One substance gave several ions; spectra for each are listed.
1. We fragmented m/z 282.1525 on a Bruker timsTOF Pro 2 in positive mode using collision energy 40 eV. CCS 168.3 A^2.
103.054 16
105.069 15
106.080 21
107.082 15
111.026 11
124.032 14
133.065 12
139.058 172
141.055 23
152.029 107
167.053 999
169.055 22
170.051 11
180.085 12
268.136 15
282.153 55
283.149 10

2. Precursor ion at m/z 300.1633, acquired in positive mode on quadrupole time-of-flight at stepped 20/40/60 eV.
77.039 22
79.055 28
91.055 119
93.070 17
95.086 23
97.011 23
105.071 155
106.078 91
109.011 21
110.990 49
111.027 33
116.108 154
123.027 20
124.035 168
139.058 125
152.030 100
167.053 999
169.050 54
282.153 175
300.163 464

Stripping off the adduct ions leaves 299.1558 from 282.1525 as [M+H-H2O]+; 299.1560 from 300.1633 as [M+H]+.
1. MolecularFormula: C15H25NO3S
2. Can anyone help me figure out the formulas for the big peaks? from the [M+H]+ precursor, 282.153 C15H24NO2S+, 167.053 C9H11OS+, 139.058 C8H11S+, 124.035 C7H8S+, 116.108 C6H14NO+
3. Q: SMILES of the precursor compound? CN(CC(C)(CO)CO)C(=O)c1ccc(C(C)(C)C)s1
